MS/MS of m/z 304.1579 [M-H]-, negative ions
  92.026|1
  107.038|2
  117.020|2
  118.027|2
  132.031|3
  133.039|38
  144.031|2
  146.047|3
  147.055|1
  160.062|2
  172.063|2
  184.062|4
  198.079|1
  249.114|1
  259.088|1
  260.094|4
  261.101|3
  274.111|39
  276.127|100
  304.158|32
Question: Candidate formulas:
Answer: C15H28FNS2 (+1.5 ppm), C17H24ClN3 (-2.3 ppm), C18H19N5 (+3.7 ppm), C12H21F2N5O2 (-3.8 ppm), C15H23N5S (-7.3 ppm); 17 CHNOPSFCl formulas within 10 ppm
Question: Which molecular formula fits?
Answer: C18H19N5
Question: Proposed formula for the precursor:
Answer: C18H18N5-
Question: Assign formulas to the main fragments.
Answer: 276.127 C16H14N5-; 274.111 C16H12N5-; 133.039 C5H3N5-
Question: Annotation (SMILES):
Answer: c1ccc(C2CN(c3ncnc4nc[nH]c34)CC23CCC3)cc1
Question: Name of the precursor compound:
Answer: 6-{8-phenyl-6-azaspiro[3.4]octan-6-yl}-7H-purine
Question: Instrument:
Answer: Bruker timsTOF Pro 2
Question: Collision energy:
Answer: 40 eV
Question: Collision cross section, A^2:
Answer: 272.7
